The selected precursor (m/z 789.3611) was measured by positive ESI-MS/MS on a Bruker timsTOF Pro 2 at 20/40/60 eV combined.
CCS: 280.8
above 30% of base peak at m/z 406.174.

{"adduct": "[2M+Na]+", "neutral_mass": "383.1845", "formula": "C21H25N3O4", "precursor_ion": "C42H50N6NaO8+", "fragments": "406.174 C21H25N3NaO4+", "rdbe": "11"}
